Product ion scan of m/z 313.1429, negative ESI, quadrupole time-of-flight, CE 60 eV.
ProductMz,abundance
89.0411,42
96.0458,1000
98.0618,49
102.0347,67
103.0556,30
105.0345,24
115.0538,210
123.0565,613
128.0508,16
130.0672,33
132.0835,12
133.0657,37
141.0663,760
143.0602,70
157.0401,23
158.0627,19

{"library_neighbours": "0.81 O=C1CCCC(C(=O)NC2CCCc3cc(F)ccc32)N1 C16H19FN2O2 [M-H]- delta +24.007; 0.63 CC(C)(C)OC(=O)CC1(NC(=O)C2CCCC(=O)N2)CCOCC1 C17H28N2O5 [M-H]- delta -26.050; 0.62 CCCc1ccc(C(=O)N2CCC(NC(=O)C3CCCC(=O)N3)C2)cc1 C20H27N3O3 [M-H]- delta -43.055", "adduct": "[M-H]-", "neutral_mass": "314.1491", "formula": "C15H18N6O2", "precursor_ion": "C15H17N6O2-", "fragments": "141.0663 C6H9N2O2-, 133.0657 C9H9O-, 123.0565 C6H7N2O-, 98.0618 C5H8NO-, 96.0458 C5H6NO-", "smiles": "CC(NC(=O)C1CCCC(=O)N1)c1ccc(-c2nn[nH]n2)cc1"}
